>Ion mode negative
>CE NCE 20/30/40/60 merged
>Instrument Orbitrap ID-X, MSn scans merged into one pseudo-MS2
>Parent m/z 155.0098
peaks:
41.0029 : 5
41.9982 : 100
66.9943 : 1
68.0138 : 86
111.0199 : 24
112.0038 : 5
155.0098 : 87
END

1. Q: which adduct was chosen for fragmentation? [M-H]-
2. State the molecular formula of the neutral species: C5H4N2O4
3. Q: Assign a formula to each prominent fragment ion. 111.0199 C4H3N2O2-; 41.9982 CNO-
4. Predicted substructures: carboxylic acid, pyrimidine
5. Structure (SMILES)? O=C(O)c1c[nH]c(=O)[nH]c1=O
6. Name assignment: 2,4-Dihydroxypyrimidine-5-carboxylic acid
